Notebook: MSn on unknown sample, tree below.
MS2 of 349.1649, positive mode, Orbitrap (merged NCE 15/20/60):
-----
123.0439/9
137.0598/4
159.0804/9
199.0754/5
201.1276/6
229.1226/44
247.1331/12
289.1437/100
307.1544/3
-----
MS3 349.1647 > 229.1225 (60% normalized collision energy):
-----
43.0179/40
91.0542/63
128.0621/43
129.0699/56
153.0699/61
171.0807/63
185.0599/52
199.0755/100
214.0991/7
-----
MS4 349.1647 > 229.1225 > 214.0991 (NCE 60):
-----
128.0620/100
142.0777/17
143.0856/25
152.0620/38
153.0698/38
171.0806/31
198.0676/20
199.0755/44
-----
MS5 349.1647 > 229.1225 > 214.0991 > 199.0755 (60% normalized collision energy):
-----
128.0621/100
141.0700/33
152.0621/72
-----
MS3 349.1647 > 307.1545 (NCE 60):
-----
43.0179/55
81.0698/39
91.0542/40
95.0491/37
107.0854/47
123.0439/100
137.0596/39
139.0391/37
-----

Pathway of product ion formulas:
C19H25O6+ -(C4H8O4)-> C15H17O2+ -(CH3)-> C14H14O2+ -(CH3)-> C13H11O2+
C19H25O6+ -(C2H2O)-> C17H23O5+
1. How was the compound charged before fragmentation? [M+H]+
2. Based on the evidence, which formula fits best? C19H24O6
3. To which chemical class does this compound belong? Lipids and lipid-like molecules > Prenol lipids > Sesquiterpenoids
4. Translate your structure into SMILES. CC(=O)OC1CCC(C)C2(C)C(OC(C)=O)c3c(C)coc3C(=O)C12
